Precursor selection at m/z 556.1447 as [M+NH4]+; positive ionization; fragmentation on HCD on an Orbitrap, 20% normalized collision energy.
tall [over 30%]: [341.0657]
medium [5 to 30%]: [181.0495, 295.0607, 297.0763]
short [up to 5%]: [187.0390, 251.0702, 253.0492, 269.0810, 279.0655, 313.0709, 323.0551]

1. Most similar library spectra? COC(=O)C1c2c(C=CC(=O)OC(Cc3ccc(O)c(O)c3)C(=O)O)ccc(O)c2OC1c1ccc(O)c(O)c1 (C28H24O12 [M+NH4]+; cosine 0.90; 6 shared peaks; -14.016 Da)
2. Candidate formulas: C27H22O12 (-0.5 ppm), C15H30F3O13PS (+2.2 ppm), C23H25Cl2FN6O2S (-2.2 ppm), C28H21ClF6O2 (-4.7 ppm); 363 CHNOPSFCl formulas within 5 ppm
3. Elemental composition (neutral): C27H22O12
4. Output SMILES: O=C(O)C=Cc1ccc(O)c2c1C(C(=O)OC(Cc1ccc(O)c(O)c1)C(=O)O)C(c1ccc(O)c(O)c1)O2
